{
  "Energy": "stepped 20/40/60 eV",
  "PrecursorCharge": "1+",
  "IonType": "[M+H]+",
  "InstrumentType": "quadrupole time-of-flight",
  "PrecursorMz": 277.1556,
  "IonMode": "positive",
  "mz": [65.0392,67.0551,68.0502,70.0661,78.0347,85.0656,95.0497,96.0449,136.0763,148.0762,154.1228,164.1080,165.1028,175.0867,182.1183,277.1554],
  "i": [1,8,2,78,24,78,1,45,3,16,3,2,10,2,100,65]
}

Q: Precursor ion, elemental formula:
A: C15H21N2O3+
Q: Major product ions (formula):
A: 182.1183 C10H16NO2+; 85.0656 C5H9O+; 70.0661 C4H8N+
Q: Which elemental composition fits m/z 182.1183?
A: C10H16NO2+
Q: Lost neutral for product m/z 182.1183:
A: C5H5NO
Q: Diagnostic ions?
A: 70.0661 = pyrrolinium (proline/pyrrolidine immonium)
Q: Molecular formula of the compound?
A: C15H20N2O3
Q: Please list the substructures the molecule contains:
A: amide, pyridine, pyrrolidine
Q: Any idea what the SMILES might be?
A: CC1CCC(C(=O)N2CCC(Oc3ccccn3)C2)O1
Q: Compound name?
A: 2-{[1-(5-methyloxolane-2-carbonyl)pyrrolidin-3-yl]oxy}pyridine
